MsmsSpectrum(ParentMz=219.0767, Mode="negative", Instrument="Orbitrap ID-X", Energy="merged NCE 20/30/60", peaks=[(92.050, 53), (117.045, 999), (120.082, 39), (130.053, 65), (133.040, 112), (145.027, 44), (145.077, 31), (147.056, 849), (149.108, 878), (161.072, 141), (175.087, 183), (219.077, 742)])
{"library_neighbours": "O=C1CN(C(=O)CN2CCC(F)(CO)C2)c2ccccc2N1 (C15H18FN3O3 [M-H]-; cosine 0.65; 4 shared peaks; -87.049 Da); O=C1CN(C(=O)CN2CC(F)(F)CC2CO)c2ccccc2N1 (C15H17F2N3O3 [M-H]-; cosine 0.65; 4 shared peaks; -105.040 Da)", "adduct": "[M-H]-", "candidate_formulas": "C6H12F4N2O2 (+2.2 ppm), C9H14F2N2S (-2.7 ppm), C11H12N2O3 (-3.7 ppm), C11H15ClF2 (+4.3 ppm); 5 CHNOPSFCl formulas within 5 ppm", "formula": "C11H12N2O3", "neutral_losses": "CO2 (carbon dioxide) to 175.087", "smiles": "CCn1c(=O)n(CC(=O)O)c2ccccc21"}
